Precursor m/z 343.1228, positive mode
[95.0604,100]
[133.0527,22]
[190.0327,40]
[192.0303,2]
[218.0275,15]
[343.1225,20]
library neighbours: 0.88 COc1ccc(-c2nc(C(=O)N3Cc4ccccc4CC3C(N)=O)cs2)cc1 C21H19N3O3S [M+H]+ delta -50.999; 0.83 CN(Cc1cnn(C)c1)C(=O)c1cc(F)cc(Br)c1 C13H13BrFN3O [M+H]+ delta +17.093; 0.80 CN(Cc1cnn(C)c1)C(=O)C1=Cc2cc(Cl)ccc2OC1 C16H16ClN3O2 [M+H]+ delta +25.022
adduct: [M+H]+
neutral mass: 342.1150
candidate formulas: C15H12F2N8 (+0.7 ppm), C17H18N4O2S (+1.4 ppm), C14H24F2O3S2 (+5.9 ppm), C10H18F3N6O2P (-7.5 ppm); 78 CHNOPSFCl formulas within 10 ppm
formula: C17H18N4O2S
fragments: 218.0275 C11H8NO2S+; 190.0327 C10H8NOS+; 95.0604 C5H7N2+
smiles: COc1ccc(-c2ncc(C(=O)N(C)Cc3nccn3C)s2)cc1
instrument: Bruker timsTOF Pro 2
collision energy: stepped 20/40/60 eV
ccs: 187.4
